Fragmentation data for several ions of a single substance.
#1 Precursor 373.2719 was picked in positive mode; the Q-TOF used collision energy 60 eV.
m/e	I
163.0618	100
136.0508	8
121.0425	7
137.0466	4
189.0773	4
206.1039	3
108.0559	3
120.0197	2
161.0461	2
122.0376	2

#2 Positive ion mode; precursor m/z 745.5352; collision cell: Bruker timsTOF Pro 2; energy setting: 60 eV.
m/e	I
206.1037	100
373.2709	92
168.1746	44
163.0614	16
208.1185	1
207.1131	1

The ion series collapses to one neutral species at 372.2646 from 373.2719 as [M+H]+, 372.2640 from 745.5352 as [2M+H]+.
- Which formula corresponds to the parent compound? C20H32N6O
- What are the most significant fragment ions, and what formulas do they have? from the [M+H]+ precursor, 189.0773 C9H9N4O+; 163.0618 C7H7N4O+; 137.0466 C5H5N4O+
- Structural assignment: C1CN(c2ncc(NC(=O)N3CC4(CCCCC4)C3C(C)C)cn2)CCN1
